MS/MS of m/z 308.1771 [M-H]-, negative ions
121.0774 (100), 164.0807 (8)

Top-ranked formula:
C19H23N3O
Which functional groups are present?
amide; benzene ring
Assigned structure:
CCc1nnc(C)cc1C(=O)NC1(C)CCCc2ccccc21
MS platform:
Bruker timsTOF Pro 2
Energy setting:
40 eV
Collision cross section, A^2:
179.1
